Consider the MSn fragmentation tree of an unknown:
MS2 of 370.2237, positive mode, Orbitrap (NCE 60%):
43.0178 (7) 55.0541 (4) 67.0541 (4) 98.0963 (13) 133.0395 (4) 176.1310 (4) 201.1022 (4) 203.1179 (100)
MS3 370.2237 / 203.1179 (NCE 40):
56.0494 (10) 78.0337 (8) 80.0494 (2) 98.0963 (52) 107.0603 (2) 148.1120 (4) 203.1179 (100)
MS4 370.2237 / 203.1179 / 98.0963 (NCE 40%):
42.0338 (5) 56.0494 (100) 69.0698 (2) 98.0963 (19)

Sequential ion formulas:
C20H28N5O2+, minus C8H13N3O gives C12H15N2O+, minus C6H3NO gives C6H12N+
ADDUCT: [M+H]+
FORMULA: C20H27N5O2
SMILES: CC1CCN(c2ccc(C(=O)Nc3cnn(CC4CCCO4)c3)cn2)CC1
